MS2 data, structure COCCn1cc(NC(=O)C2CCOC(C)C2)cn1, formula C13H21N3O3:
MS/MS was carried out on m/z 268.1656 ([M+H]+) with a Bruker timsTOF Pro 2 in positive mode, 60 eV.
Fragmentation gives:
Tall, above 30% of base peak: [77.039 [C6H5+] 79.054 [C6H7+] 81.045 [C4H5N2+] 81.070 [C6H9+] 83.060 [C4H7N2+] 86.061 [C4H8NO+]]
Medium, 5-30%: [80.049 [C5H6N+] 82.040 [C3H4N3+] 93.045 [C5H5N2+] 96.055 [C4H6N3+] 107.062 [C6H7N2+] 108.055 [C5H6N3+] 109.076 [C6H9N2+] 120.056 [C6H6N3+] 136.051 [C6H6N3O+] 140.081 [C6H10N3O+]]
Ion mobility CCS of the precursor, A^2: 168.4
